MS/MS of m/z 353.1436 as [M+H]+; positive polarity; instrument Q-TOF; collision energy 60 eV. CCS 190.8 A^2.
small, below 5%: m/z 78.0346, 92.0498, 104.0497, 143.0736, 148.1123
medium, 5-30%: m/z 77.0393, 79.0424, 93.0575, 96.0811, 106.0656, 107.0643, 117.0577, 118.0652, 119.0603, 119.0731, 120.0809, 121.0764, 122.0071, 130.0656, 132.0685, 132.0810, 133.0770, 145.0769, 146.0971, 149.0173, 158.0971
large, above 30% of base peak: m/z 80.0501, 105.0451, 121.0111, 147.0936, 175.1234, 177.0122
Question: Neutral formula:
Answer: C19H20N4OS
Question: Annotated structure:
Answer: c1(-c2ccc(C(=O)N3CCCCCC3c3ccncc3)s2)cc[nH]n1
